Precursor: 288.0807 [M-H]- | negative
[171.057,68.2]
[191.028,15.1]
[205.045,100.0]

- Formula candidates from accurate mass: C12H17FNO4P (+0.2 ppm), C14H15N3O2S (-1.8 ppm), C22H11N (-4.1 ppm), C6H14ClF2N7O2 (+4.9 ppm), C8H13FN7O2P (+9.5 ppm); 40 CHNOPSFCl formulas within 10 ppm
- What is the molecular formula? C14H15N3O2S
- Which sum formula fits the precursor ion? C14H14N3O2S-
- Assign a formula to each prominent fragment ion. 205.045 C10H9N2OS-, 191.028 C9H7N2OS-
- Inferred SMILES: C=CCNC(=O)COc1ncnc2sc3c(c12)CCC3
- MS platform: Bruker timsTOF Pro 2
- Collision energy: stepped 20/40/60 eV
- Collision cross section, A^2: 167.9
